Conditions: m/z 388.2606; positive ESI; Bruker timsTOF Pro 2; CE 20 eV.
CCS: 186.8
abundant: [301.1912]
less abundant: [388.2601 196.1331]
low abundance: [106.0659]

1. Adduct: [M+H]+
2. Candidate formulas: C14H35ClFN7O2 (+2.2 ppm), C22H33N3O3 (+2.9 ppm), C17H34ClN7O (+5.1 ppm); 30 CHNOPSFCl formulas within 10 ppm
3. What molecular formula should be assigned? C22H33N3O3
4. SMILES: CC(C)(C)C(=O)N1CCC(C(=O)Nc2ccc(CN3CCOCC3)cc2)CC1
5. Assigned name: 1-(2,2-dimethylpropanoyl)-N-{4-[(morpholin-4-yl)methyl]phenyl}piperidine-4-carboxamide
